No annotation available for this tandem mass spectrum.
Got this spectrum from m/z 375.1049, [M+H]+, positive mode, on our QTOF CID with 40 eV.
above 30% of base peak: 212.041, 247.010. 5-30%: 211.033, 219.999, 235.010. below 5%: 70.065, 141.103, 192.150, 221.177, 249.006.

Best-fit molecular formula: C18H19ClN4OS
Tentative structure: CNC(=O)C1CCCN1Cc1c(-c2ccc(Cl)cc2)nc2sccn12
